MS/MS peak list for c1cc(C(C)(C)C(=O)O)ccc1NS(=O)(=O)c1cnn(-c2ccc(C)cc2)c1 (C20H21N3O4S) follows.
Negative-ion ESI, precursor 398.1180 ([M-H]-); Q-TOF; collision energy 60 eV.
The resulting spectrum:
106.066 [19]; 130.065 [14] (C9H8N-); 155.062 [100] (C10H7N2-); 157.077 [90] (C10H9N2-); 221.107 [2]; 221.111 [2].
